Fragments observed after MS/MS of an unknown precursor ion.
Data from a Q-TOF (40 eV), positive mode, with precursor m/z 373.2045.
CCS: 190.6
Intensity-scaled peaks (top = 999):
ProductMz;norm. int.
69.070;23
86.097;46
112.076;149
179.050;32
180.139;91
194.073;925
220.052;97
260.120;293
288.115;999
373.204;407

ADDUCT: [M+H]+
PRECURSOR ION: C20H26FN4O2+
FRAGMENTS: 288.115 C15H15FN3O2+, 260.120 C14H15FN3O+, 194.073 C9H9FN3O+, 112.076 C6H10NO+, 86.097 C5H12N+
NEUTRAL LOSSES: C5H11N (piperidine) to 288.115
FORMULA: C20H25FN4O2
SMILES: COc1ccc2c(NC3CCC(C(=O)N4CCCCC4)C3)ncnc2c1F
NAME: 8-fluoro-7-methoxy-N-[(1S,3R)-3-(piperidine-1-carbonyl)cyclopentyl]quinazolin-4-amine
